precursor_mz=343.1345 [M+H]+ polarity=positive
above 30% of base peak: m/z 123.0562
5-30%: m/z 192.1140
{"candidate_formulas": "C11H13F3N10 (-1.3 ppm), C16H18N6OS (+2.8 ppm), C15H20ClFN4O2 (+3.9 ppm), C10H20ClF5N4O (+7.7 ppm); 73 CHNOPSFCl formulas within 10 ppm", "formula": "C16H18N6OS", "precursor_ion": "C16H19N6OS+", "fragments": "192.1140 C10H14N3O+; 123.0562 C6H7N2O+", "smiles": "Cc1c(C(=O)N2CCN(c3ncnc4sccc34)CC2)cnn1C", "instrument": "Bruker timsTOF Pro 2", "collision_energy": "40 eV", "ccs": "183.6"}
